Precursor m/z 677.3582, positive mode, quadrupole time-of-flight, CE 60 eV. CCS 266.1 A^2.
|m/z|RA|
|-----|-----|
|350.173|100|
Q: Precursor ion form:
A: [2M+Na]+
Q: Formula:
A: C20H25NO3
